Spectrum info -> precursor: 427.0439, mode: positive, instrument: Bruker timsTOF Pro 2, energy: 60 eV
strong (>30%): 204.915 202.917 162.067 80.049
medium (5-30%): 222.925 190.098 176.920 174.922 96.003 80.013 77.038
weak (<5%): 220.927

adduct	[M+NH4]+
formula	C16H16BrN3O3S
smiles	CC(C)(c1noc(C2(C#N)CCC2)n1)S(=O)(=O)c1ccc(Br)cc1
